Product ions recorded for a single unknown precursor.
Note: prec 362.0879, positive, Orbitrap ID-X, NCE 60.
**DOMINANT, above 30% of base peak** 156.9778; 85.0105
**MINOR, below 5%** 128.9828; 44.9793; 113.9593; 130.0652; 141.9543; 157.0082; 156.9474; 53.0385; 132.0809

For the [M+H]+ case the neutral comes to 362.0879 - 1.0073 = 361.0806 Da.
Against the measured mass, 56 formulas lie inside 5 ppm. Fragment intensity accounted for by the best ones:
C18H19NO3S2 0.0 ppm, 99%
C9H21FN5O3PS2 -0.3 ppm, 99%
C13H20ClN5OS2 +2.3 ppm, 100%
C12H20N5O2PS2 +2.8 ppm, 100%
C15H20FNO4S2 -3.2 ppm, 99%
Equal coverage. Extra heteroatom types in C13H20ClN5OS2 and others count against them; C18H19NO3S2 stands (0.0 ppm, RDBE 10).
Which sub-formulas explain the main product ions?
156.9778 C6H5OS2+, loss of C12H15NO2
128.9828 C5H5S2+, loss of C13H15NO3
85.0105 C4H5S+, loss of C14H15NO3S
Structural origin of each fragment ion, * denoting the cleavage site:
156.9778 *C(=O)c1ccc(SC)s1
128.9828 *c1ccc(SC)s1
85.0105 *c1ccc(*)s1
Hence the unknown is CCOC(=O)C1Cc2ccccc2CN1C(=O)c1ccc(SC)s1, corresponding to C18H19NO3S2.
Alternative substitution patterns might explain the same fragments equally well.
